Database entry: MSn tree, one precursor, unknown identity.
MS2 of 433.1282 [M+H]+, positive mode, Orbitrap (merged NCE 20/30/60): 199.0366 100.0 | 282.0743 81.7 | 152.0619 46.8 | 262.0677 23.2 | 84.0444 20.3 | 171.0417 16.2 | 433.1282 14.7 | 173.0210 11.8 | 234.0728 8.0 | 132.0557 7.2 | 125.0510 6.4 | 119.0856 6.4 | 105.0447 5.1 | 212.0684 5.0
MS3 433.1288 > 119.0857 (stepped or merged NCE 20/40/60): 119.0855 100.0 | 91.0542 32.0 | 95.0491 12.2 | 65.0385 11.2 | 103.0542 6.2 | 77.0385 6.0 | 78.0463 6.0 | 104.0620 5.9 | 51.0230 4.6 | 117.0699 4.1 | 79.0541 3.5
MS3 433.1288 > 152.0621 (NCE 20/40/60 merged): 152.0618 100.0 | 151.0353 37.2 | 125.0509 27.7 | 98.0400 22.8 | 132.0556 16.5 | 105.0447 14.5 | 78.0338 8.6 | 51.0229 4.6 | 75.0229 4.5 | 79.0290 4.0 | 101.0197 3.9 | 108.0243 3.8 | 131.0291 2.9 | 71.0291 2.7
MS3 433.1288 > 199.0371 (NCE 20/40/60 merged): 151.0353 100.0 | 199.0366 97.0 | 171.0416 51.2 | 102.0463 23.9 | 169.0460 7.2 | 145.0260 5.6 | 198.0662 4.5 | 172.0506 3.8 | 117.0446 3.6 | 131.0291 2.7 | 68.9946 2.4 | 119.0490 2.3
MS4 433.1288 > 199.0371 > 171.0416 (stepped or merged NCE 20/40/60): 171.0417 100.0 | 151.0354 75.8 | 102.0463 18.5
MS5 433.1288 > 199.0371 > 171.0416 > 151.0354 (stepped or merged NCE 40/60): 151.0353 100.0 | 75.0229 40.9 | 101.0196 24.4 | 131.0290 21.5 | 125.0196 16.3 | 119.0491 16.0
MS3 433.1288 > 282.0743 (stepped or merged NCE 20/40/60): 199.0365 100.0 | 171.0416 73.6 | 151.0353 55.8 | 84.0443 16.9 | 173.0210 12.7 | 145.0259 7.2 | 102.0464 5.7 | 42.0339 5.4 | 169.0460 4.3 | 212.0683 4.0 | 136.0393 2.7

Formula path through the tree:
C21H17F4N4O2+ -(C14H10F3NO2)-> C7H7FN3+
C21H17F4N4O2+ -(C11H11FN4O)-> C10H6F3O+ -(CO)-> C9H6F3+ -(FH)-> C9H5F2+
C21H17F4N4O2+ -(C7H6FN3)-> C14H11F3NO2+
Q: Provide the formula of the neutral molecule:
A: C21H16F4N4O2
Q: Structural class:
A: Benzene and substituted derivatives / Trifluoromethylbenzenes
Q: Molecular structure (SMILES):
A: CC1=C(C(=O)Nc2cc3cn[nH]c3cc2F)C(c2ccc(C(F)(F)F)cc2)CC(=O)N1
